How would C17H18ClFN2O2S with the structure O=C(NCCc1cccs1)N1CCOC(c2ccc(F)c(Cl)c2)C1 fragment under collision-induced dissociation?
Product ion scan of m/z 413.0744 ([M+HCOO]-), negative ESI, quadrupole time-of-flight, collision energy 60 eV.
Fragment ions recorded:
strong (>30%): 171.0017 [C8H5ClFO-] 184.0337 [C9H8ClFN-] 128.9907 [C6H3ClF-]
medium (5-30%): 148.0559 [C9H7FN-] 189.0610 158.0633 84.0455 [C4H6NO-] 128.0502 97.0117 [C5H5S-] 146.0419 [C9H5FN-] 212.0287 [C10H8ClFNO-]
CCS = 195.9
